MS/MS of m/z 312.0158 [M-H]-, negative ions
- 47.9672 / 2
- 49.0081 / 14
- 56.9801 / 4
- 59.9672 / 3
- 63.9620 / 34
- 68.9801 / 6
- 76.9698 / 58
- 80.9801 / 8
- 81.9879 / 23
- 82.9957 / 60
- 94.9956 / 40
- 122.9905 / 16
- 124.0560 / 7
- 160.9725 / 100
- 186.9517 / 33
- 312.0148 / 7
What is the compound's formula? C13H12FNO3S2. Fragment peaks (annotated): 82.9957 C4H3S-, 76.9698 CHO2S-, 63.9620 O2S-. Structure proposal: Cc1ccc(F)cc1NC(=O)CS(=O)(=O)c1cccs1. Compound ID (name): N-(5-fluoro-2-methylphenyl)-2-(thiophen-2-ylsulfonyl)acetamide. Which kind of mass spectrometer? Orbitrap ID-X, MSn scans merged into one pseudo-MS2. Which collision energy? merged NCE 20/30/40/60.
